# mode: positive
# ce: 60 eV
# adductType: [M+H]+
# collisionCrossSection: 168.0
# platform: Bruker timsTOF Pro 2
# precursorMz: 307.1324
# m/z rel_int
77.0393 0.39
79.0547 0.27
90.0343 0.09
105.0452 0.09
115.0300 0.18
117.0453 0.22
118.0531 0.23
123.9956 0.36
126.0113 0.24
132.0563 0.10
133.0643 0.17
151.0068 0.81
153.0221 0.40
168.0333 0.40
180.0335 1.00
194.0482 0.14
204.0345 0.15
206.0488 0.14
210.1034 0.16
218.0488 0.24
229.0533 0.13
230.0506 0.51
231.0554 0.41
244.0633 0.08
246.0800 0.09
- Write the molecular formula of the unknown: C15H19ClN4O
- Give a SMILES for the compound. Cc1c(Cl)cnc(N2CCCC(CC(N)=O)CC2)c1C#N
